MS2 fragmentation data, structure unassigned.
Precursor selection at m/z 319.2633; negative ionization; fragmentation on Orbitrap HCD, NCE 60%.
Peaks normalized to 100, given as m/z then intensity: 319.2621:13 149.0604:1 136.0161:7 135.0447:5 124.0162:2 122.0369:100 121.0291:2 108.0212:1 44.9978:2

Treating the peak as [M-H]- leaves a neutral of 319.2633 + 1.0073 = 320.2706 Da.
Accurate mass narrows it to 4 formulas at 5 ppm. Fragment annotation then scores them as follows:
C16H37ClN4 -0.3 ppm, 0%
C14H33FN6O +1.8 ppm, 0%
C21H36O2 -3.0 ppm, 93%
C19H35F3 +4.7 ppm, 0%
The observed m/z 122.0369 matches C7H6O2-, which is contained in C21H36O2 and absent from C19H35F3.
Fragments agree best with C21H36O2, which has 4 rings plus double bonds and a -3.0 ppm error.
Subformula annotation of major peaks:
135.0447 C8H7O2-, loss of C13H28
122.0369 C7H6O2-, loss of C14H29
Substructures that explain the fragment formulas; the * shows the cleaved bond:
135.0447 *CCc1cccc(O)c1O
122.0369 *Cc1cccc(O)c1O
Which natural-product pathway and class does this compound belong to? Polyketides > Aromatic polyketides
Family-level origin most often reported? Anacardiaceae
Taken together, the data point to 3-Pentadecylcatechol (C21H36O2; CCCCCCCCCCCCCCCc1cccc(O)c1O).
